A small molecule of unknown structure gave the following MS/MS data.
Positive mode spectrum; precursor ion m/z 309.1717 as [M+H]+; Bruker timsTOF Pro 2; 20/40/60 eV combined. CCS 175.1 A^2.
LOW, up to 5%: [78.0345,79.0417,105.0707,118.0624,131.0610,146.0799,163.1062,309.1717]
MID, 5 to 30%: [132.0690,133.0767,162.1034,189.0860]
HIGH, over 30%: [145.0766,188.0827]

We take [M+H]+, so the intact neutral weighs 309.1717 - 1.0073 = 308.1644 Da.
The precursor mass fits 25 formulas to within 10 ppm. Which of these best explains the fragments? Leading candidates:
C10H22ClFN8 +1.4 ppm, 53%
C15H21FN4O2 -1.4 ppm, 93%
C18H20N4O +2.3 ppm, 93%
C8H18F2N10O +3.6 ppm, 87%
C15H24N4OS -8.6 ppm, 93%
Candidate C18H20N4O preferred (+2.3 ppm, RDBE 11); candidates such as C15H21FN4O2 achieve the same coverage only with more heteroatom kinds.
Fragment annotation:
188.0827 C10H10N3O+, loss of C8H11N
162.1034 C9H12N3+, loss of C9H9NO
145.0766 C9H9N2+, loss of C9H12N2O
133.0767 C8H9N2+, loss of C10H12N2O
132.0690 C8H8N2+, loss of C10H13N2O
105.0707 C8H9+, loss of C10H12N4O
Matched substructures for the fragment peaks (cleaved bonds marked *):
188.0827 *C(=O)NCCc1cn2ccccc2n1
162.1034 *NCCc1cn2ccccc2n1
145.0766 *CCc1cn2ccccc2n1
133.0767 *Cc1cn2ccccc2n1
Matched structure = 3-(2-{imidazo[1,2-a]pyridin-2-yl}ethyl)-1-[(3-methylphenyl)methyl]urea, C18H20N4O, Cc1cccc(CNC(=O)NCCc2cn3ccccc3n2)c1
